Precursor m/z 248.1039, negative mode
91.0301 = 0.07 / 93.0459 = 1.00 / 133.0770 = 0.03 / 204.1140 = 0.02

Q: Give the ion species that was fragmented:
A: [M-H]-
Q: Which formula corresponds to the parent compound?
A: C12H15N3O3
Q: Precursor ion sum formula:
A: C12H14N3O3-
Q: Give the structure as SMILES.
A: CC1NC(=O)CCC1Nc1cccc(C(=O)O)n1
Q: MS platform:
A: Bruker timsTOF Pro 2
Q: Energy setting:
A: 40 eV
Q: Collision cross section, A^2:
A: 161.1
